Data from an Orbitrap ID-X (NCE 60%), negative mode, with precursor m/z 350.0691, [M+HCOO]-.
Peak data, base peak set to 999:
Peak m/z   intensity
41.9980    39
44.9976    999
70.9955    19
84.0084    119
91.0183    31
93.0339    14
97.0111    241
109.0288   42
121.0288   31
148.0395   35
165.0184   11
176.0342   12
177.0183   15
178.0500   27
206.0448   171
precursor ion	C16H16NO6S-
fragments	206.0448 C10H8NO4-; 148.0395 C8H6NO2-; 109.0288 C6H5O2-; 97.0111 C5H5S-; 91.0183 C6H3O-; 84.0084 C3H2NO2-; 44.9976 CHO2-; 41.9980 CNO-
diagnostic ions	41.9980 = cyanate
formula	C15H15NO4S
smiles	Cc1ccsc1C(O)CNC(=O)c1ccc2c(c1)OCO2
